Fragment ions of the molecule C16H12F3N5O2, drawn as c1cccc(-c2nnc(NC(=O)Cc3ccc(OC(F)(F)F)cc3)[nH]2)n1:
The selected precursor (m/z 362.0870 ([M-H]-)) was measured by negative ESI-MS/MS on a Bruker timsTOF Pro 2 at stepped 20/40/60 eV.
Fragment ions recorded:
160.063	100
362.088	74
186.042	48
201.017	28
84.992	11
132.022	10
